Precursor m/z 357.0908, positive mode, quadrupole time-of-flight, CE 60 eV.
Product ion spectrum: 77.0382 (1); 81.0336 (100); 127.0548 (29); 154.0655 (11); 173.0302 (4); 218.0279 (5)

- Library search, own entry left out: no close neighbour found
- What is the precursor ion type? [M+H]+
- Which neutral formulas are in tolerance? C18H16N2O4S (+1.3 ppm), C7H17Cl2F3N8O (-5.4 ppm), C8H17ClF4N6OS (+7.3 ppm); 128 CHNOPSFCl formulas within 10 ppm
- what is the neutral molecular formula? C18H16N2O4S
- Determine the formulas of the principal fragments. 218.0279 C11H8NO2S+, 173.0302 C10H7NS+, 154.0655 C11H8N+, 127.0548 C10H7+, 81.0336 C5H5O+
- Putative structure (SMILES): O=C(CCN1c2cccc3cccc(c23)S1(=O)=O)NCc1ccco1
